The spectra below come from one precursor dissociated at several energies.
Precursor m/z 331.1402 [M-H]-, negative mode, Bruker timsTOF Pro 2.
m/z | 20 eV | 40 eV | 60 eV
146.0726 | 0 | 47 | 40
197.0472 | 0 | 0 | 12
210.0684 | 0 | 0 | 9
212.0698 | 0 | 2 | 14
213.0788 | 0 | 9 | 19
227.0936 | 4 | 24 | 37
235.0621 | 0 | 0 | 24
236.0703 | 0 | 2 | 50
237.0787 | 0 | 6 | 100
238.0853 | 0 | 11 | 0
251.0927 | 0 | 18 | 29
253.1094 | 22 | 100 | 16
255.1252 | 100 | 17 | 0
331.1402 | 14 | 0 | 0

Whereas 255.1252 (C14H15N4O-) is the most intense fragment under gentle conditions, 237.0787 (C13H9N4O-) prevails under harsh ones.
- What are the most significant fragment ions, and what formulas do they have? 255.1252 C14H15N4O-; 253.1094 C14H13N4O-; 251.0927 C14H11N4O-; 237.0787 C13H9N4O-; 235.0621 C13H7N4O-; 227.0936 C12H11N4O-; 213.0788 C11H9N4O-; 197.0472 C10H5N4O-
- Which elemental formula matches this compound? C16H20N4O4
- Identify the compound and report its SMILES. COCC1(C(=O)O)CCCN1C(=O)c1cnc2c(c1)c(C)nn2C
- Substance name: 1-{1,3-dimethyl-1H-pyrazolo[3,4-b]pyridine-5-carbonyl}-2-(methoxymethyl)pyrrolidine-2-carboxylic acid
